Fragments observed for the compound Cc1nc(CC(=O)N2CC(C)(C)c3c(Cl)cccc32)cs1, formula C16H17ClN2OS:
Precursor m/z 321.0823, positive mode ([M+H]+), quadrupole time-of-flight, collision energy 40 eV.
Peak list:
BIG PEAKS: 112.0223 [C5H6NS+]
MID-SIZE PEAKS: 70.9963; 140.0169 [C6H6NOS+]; 140.0271 [C7H7ClN+]; 182.0738 [C10H13ClN+]
SMALL PEAKS: 208.0527 [C11H11ClNO+]
Collision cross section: 176.1
